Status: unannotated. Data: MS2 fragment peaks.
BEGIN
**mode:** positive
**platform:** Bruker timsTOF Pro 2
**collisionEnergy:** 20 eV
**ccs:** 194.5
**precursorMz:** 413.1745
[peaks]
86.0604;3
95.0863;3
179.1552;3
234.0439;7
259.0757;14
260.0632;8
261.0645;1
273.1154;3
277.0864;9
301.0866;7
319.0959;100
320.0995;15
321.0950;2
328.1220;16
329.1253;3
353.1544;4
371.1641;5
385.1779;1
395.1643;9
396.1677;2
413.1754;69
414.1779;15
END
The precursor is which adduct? [M+H]+. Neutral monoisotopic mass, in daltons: 412.1666. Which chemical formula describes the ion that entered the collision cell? C22H26ClN4O2+. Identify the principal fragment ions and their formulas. 395.1643 C22H24ClN4O+; 371.1641 C20H24ClN4O+; 353.1544 C20H22ClN4+; 328.1220 C18H19ClN3O+; 319.0959 C15H16ClN4O2+; 301.0866 C15H14ClN4O+; 234.0439 C11H9ClN3O+; 95.0863 C7H11+. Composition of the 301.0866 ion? C15H14ClN4O+. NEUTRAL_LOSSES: H2O (water) to 395.1643; C2H2O (ketene) to 371.1641. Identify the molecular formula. C22H25ClN4O2. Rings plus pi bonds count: 12. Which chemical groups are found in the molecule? amide, benzene ring, piperazine, pyrimidine, aryl chloride. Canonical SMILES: CC(=O)N1CCN(C(=O)c2ccnc(-c3ccc(Cl)cc3)n2)CC12CCCCC2.
